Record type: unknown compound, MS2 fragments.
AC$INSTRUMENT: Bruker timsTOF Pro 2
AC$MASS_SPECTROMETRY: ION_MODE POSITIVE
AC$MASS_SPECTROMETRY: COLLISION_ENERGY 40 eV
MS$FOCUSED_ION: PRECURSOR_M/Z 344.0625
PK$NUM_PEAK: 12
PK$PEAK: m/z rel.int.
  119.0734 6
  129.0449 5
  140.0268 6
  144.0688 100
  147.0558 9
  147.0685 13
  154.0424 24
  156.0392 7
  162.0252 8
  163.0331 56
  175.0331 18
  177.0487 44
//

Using [M+H]+, the arithmetic 344.0625 - 1.0073 gives 343.0552 Da for M.
Mass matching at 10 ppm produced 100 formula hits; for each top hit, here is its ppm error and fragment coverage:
C14H9N5O6 -0.2 ppm, 100%
C13H17Cl2F2NO3 -0.4 ppm, 100%
C17H14ClN3OS +1.8 ppm, 98%
C15H13N5OS2 -2.7 ppm, 100%
C11H10FN5O7 -3.5 ppm, 100%
Although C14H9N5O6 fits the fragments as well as C17H14ClN3OS does, the formula is C17H14ClN3OS (+1.8 ppm, RDBE 12).
What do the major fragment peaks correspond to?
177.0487 C9H9N2S+, loss of C8H6ClNO
175.0331 C9H7N2S+, loss of C8H8ClNO
163.0331 C8H7N2S+, loss of C9H8ClNO
162.0252 C8H6N2S+, loss of C9H9ClNO
154.0424 C8H9ClN+, loss of C9H6N2OS
What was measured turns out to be Cc1ccc(NC(=O)CSc2ncnc3ccccc23)c(Cl)c1, i.e. C17H14ClN3OS.
